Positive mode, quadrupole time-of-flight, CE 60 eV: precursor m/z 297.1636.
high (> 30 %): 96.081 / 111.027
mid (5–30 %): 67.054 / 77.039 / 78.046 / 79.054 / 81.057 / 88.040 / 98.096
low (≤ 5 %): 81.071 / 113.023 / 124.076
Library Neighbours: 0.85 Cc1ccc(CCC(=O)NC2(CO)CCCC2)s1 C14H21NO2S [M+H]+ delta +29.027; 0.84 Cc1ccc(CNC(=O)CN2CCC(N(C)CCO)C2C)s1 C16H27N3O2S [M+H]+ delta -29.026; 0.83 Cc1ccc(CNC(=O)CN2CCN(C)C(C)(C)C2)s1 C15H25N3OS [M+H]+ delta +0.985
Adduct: [M+H]+
Candidate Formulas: C13H18F2N6 (+0.8 ppm), C15H24N2O2S (+1.6 ppm), C12H22F2N2O4 (+5.3 ppm); 24 CHNOPSFCl formulas within 10 ppm
Formula: C15H24N2O2S
Fragments: 111.027 C6H7S+, 96.081 C6H10N+, 77.039 C6H5+
Rdbe: 5
Smiles: C(C)OCC1CCCN(C(=O)NCc2sccc2C)C1
